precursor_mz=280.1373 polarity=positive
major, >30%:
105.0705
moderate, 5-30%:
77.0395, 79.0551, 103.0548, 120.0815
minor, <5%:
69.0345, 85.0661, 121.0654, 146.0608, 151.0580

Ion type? [M+H]+
Proposed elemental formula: C15H21NO2S
Structure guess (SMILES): CSCc1cccc(CNC(=O)C2CCOC2C)c1
What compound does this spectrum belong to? 2-methyl-N-({3-[(methylsulfanyl)methyl]phenyl}methyl)oxolane-3-carboxamide
MS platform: Bruker timsTOF Pro 2
Which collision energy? 40 eV
CCS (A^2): 168.4
